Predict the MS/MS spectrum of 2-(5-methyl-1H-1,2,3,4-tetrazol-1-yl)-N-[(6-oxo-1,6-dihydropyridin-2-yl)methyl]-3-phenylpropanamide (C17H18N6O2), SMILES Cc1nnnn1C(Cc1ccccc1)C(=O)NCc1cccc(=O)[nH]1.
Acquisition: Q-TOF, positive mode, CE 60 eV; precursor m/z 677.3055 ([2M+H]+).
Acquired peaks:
strong (>30%): 120.081 [C8H10N+] 252.114 296.140
medium (5-30%): 108.045 [C6H6NO+] 118.066 [C8H8N+] 164.082
CCS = 247.0
